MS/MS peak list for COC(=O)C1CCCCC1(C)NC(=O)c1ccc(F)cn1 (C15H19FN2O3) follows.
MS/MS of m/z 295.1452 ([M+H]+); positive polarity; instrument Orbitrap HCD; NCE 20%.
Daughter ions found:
strong (>30%): 95.085 [C7H11+] 123.080 [C8H11O+] 141.046 [C6H6FN2O+] 263.119 [C14H16FN2O2+]
medium (5-30%): 142.030 155.107 [C9H15O2+]
weak (<5%): 295.146 [C15H20FN2O3+]
